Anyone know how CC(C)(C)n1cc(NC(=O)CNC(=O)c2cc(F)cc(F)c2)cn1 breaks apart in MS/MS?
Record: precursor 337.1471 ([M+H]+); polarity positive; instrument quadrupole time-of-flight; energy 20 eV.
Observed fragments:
84.0557	100
140.1187	4
141.0149	4
170.0420	14
198.0366	25
281.0849	51
337.1467	9
CCS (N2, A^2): 187.1
